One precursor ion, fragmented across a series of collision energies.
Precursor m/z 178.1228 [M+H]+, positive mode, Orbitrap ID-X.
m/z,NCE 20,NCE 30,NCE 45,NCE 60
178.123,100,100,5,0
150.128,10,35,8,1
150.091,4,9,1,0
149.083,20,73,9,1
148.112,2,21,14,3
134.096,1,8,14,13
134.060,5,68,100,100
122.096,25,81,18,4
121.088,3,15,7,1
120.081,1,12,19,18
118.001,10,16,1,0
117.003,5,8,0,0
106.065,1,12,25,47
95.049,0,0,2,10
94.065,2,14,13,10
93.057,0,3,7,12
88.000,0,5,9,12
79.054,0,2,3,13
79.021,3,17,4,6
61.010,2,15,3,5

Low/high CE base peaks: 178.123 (C11H16NO+) / 134.060 (C8H8NO+).
Fragments: 150.128 C10H16N+, 149.083 C9H11NO+, 148.112 C10H14N+, 134.096 C9H12N+, 134.060 C8H8NO+, 122.096 C8H12N+, 121.088 C8H11N+, 120.081 C8H10N+
Formula: C11H15NO
Class: Benzenoids > Benzene and substituted derivatives > Benzoyl derivatives
Smiles: CCN(CC)c1ccc(C=O)cc1
Name: 4-(Diethylamino)benzaldehyde
